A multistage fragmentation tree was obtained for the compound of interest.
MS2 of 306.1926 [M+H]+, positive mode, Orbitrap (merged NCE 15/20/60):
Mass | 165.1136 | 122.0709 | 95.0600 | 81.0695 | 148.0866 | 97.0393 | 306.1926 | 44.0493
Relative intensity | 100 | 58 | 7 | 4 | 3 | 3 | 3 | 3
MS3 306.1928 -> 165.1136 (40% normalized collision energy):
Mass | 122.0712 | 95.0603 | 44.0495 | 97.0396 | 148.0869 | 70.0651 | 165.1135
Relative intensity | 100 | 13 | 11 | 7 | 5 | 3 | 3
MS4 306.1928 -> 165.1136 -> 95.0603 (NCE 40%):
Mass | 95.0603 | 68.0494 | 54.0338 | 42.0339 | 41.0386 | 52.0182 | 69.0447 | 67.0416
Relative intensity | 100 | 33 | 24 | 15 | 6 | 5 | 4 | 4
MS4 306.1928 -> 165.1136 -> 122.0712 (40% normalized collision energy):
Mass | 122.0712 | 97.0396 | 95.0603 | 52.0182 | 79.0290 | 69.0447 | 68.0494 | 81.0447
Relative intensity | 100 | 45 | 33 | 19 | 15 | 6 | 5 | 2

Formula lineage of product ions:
C15H24N5O2+ -(C7H11NO2)-> C8H13N4+ -(C3H6N2)-> C5H7N2+
C15H24N5O2+ -(C7H11NO2)-> C8H13N4+ -(C2H5N)-> C6H8N3+
Formula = C15H23N5O2
Smiles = n1ccncc1N1CCN(C(=O)NC2CCC(O)CC2)CC1
Name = 4-(pyrazin-2-yl)-N-[(1r,4r)-4-hydroxycyclohexyl]piperazine-1-carboxamide
